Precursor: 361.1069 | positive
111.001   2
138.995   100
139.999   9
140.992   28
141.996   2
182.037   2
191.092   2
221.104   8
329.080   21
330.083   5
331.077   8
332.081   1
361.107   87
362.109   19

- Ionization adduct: [M+H]+
- State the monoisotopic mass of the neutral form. 360.0989
- What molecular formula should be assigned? C17H17ClN4O3
- Major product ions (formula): 329.080 C16H14ClN4O2+; 221.104 C10H13N4O2+; 138.995 C7H4ClO+
- Connectivity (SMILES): COC(=O)c1cnc(N2CCN(C(=O)c3cccc(Cl)c3)CC2)nc1
- MS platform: Bruker timsTOF Pro 2
- Which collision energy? 20 eV
- CCS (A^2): 181.4
